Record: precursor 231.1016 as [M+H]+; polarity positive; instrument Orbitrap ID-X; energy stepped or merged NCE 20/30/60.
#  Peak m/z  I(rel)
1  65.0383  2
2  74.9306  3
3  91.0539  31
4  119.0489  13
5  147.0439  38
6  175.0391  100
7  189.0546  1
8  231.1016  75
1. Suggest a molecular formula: C14H14O3
2. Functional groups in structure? benzene ring
3. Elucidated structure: CC1(C)CCc2c(ccc3ccc(=O)oc23)O1
4. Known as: Dihydroseselin
